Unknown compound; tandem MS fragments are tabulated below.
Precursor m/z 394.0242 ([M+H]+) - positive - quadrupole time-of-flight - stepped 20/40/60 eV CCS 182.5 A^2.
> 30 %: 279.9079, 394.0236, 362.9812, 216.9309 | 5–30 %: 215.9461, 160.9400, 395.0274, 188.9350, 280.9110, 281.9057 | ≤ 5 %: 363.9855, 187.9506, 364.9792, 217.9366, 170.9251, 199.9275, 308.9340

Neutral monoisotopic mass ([M+H]+): 394.0242 - 1.0073 = 393.0169 Da
The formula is C13H17BrFN3O3S (+2.9 ppm, RDBE 6).
How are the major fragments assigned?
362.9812 C12H13BrFN2O3S+, loss of methylamine (CH5N)
279.9079 C7H4BrFNO3S+, loss of C6H14N2
215.9461 C7H4BrFNO+, loss of C6H14N2O2S
187.9506 C6H4BrFN+, loss of C7H14N2O3S
Likely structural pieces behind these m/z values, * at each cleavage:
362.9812 *C1CCCN(C(=O)c2cc(F)cc(S(N)(=O)=O)c2Br)C1
279.9079 *C(=O)c1cc(F)cc(S(N)(=O)=O)c1Br
Note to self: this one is CNC1CCCN(C(=O)c2cc(F)cc(S(N)(=O)=O)c2Br)C1, C13H17BrFN3O3S.
